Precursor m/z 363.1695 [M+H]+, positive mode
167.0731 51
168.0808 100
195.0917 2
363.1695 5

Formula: C22H22N2O3
Precursor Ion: C22H23N2O3+
Fragments: 168.0808 C12H10N+, 167.0731 C12H9N+
Rdbe: 13
Groups: methoxy, aniline nitrogen, benzene ring
Smiles: COc1cc(C=NN(c2ccccc2)c2ccccc2)cc(OC)c1OC
Instrument: Orbitrap ID-X
Collision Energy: stepped or merged NCE 20/30/60
